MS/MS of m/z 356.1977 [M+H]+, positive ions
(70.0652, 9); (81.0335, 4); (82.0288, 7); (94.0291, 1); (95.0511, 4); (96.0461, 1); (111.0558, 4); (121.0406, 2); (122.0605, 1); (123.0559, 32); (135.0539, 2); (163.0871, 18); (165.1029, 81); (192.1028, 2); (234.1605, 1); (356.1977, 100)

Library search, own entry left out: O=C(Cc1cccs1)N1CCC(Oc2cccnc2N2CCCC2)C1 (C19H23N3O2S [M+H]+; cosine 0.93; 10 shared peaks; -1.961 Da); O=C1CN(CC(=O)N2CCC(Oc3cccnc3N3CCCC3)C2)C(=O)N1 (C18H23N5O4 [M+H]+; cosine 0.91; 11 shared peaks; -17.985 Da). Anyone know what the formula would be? C20H25N3O3. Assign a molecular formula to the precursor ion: C20H26N3O3+. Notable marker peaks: 70.0652 = pyrrolinium (proline/pyrrolidine immonium). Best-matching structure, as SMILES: O=C(CCc1ccoc1)N1CCC(Oc2cccnc2N2CCCC2)C1. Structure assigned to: 3-(furan-3-yl)-1-(3-{[2-(pyrrolidin-1-yl)pyridin-3-yl]oxy}pyrrolidin-1-yl)propan-1-one. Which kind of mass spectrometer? Bruker timsTOF Pro 2. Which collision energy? 20/40/60 eV combined. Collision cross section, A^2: 177.6.
